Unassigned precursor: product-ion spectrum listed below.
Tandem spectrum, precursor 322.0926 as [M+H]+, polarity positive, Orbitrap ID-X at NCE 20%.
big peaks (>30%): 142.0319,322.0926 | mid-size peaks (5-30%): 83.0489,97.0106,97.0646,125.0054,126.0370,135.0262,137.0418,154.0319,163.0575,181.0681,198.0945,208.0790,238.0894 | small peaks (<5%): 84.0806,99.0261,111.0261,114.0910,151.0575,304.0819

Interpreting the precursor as [M+H]+ gives M = 322.0926 - 1.0073, i.e. 321.0853 Da.
For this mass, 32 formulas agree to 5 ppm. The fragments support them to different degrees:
C16H19NO2S2 -1.2 ppm, 100%
C7H21FN5O2PS2 -1.6 ppm, 52%
C13H17F2NO4S +2.1 ppm, 99%
C9H16FN7OS2 +3.6 ppm, 94%
C13H20FNO3S2 -4.8 ppm, 99%
Tied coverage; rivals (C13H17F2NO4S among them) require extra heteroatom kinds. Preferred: C16H19NO2S2, -1.2 ppm, RDBE 8.
Fragment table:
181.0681 C10H13OS+, loss of C6H7NOS
163.0575 C10H11S+, loss of C6H9NO2S
154.0319 C7H8NOS+, loss of C9H12OS
142.0319 C6H8NOS+, loss of C10H12OS
137.0418 C8H9S+, loss of C8H11NO2S
135.0262 C8H7S+, loss of C8H13NO2S
126.0370 C6H8NS+, loss of C10H12O2S
125.0054 C6H5OS+, loss of C10H15NOS
97.0646 C6H9O+, loss of C10H11NOS2
Structural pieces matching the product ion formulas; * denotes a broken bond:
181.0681 *CC1(c2cccs2)CCOCC1
154.0319 *CNC(=O)Cc1cccs1
142.0319 *NC(=O)Cc1cccs1
125.0054 *C(=O)Cc1cccs1
Correct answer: O=C(Cc1cccs1)NCC1(c2cccs2)CCOCC1 with formula C16H19NO2S2
